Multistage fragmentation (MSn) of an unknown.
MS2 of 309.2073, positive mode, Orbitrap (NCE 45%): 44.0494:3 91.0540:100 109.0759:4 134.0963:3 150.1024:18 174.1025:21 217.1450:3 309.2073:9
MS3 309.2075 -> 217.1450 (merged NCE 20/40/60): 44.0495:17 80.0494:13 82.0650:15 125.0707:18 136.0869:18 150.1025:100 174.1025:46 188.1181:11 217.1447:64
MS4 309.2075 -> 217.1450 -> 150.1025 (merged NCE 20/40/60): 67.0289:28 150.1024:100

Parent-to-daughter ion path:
C19H25N4+ -(C7H8)-> C12H17N4+ -(C4H5N)-> C8H12N3+
Question: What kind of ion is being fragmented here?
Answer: [M+H]+
Question: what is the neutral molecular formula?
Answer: C19H24N4
Question: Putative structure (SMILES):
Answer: Cc1cc(C)nc(N2CC3CN(Cc4ccccc4)CC3C2)n1
